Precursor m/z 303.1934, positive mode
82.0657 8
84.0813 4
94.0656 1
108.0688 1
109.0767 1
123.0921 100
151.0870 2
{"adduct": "[M+H]+", "neutral_mass": "302.1855", "formula": "C15H22N6O", "fragments": "123.0921 C7H11N2+, 84.0813 C5H10N+, 82.0657 C5H8N+", "smiles": "C1CC(Cn2ccnn2)N(C(=O)Cc2c(C)nn(C)c2C)C1", "instrument": "Bruker timsTOF Pro 2", "collision_energy": "60 eV", "ccs": "163.5"}
